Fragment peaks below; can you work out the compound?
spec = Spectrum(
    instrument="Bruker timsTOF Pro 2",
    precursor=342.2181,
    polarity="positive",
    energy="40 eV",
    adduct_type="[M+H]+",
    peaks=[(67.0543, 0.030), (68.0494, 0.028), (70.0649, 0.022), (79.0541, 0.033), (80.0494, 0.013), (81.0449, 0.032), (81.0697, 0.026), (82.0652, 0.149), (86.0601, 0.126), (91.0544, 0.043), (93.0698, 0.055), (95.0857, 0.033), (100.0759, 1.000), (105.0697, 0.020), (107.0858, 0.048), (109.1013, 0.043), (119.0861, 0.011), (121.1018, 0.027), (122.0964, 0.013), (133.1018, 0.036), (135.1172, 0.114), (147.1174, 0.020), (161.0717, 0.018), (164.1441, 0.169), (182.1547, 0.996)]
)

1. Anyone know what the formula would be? C20H27N3O2
2. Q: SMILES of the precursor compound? N#Cc1ccccc1NC(=O)CCN1CC(O)CC1C1CCCCC1
3. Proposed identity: N-(2-cyanophenyl)-3-(2-cyclohexyl-4-hydroxypyrrolidin-1-yl)propanamide
